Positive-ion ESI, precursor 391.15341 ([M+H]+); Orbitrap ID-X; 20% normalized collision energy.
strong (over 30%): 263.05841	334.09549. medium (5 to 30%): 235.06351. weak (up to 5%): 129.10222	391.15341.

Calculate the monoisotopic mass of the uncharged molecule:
390.1459
Candidate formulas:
C19H23ClN4O3 (+0.7 ppm), C24H22O5 (-1.5 ppm), C12H20ClFN10O2 (+4.6 ppm), C22H21F3O3 (+4.8 ppm), C28H22S (+4.9 ppm); 68 CHNOPSFCl formulas within 5 ppm
What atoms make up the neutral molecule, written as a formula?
C19H23ClN4O3
Write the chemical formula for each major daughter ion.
334.09549 C16H17ClN3O3+, 263.05841 C13H12ClN2O2+, 235.06351 C12H12ClN2O+, 129.10222 C6H13N2O+
Which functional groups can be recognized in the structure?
amide; benzene ring; piperidine; aryl chloride
Molecular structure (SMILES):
CN(CC(=O)NC1CC1)C(=O)C1CCN(c2noc3ccc(Cl)cc23)CC1
